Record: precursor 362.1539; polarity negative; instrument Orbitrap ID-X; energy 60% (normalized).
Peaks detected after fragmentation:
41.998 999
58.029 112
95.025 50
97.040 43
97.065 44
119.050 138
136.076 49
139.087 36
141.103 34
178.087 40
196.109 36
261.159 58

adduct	[M-H]-
neutral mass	363.1617
formula	C18H25N3O3S
fragments	119.050 C8H7O-; 58.029 C2H4NO-; 41.998 CNO-
class	Biotin and derivatives
smiles	O=C(CCCCC1SCC2NC(=O)NC21)NCCc1ccc(O)cc1
name	Biotinyl tyramide
